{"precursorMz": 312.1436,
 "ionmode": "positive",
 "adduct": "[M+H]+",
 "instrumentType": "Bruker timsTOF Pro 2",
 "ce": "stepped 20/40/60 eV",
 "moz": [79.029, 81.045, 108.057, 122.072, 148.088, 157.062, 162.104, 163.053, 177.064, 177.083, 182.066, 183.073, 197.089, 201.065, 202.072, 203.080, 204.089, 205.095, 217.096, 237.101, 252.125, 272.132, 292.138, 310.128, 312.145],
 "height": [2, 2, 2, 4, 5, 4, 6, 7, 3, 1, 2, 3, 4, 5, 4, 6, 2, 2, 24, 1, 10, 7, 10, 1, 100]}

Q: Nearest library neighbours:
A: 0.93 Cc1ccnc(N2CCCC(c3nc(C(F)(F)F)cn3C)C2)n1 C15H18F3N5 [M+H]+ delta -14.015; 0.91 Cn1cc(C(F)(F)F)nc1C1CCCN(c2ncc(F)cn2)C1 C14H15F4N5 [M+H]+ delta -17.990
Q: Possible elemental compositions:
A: C9H22FN7S2 (+0.4 ppm), C14H16F3N5 (+1.7 ppm), C15H21NO6 (-1.8 ppm), C19H21NOS (+6.2 ppm), C11H20F3N5S (-9.1 ppm); 26 CHNOPSFCl formulas within 10 ppm
Q: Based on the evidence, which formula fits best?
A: C14H16F3N5
Q: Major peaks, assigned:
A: 292.138 C14H16F2N5+; 252.125 C14H14N5+; 217.096 C10H12F3N2+
Q: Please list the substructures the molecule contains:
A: piperidine, imidazole, trifluoromethyl
Q: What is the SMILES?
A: Cn1cc(C(F)(F)F)nc1C1CCCN(c2cnccn2)C1
